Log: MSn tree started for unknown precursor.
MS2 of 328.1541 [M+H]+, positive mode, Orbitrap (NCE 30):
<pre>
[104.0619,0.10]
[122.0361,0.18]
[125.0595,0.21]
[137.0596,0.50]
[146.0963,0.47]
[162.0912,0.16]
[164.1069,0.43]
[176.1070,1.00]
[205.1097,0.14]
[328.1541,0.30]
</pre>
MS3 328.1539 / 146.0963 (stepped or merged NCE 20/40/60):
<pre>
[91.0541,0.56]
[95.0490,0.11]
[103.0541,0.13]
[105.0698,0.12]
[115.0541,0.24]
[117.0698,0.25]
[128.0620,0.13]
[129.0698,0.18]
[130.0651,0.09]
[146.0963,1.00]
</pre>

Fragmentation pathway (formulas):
C19H22NO4+, minus C9H10O4 gives C10H12N+
formula: C19H21NO4
smiles: COc1ccccc1OCC(=O)N1CCOC(c2ccccc2)C1
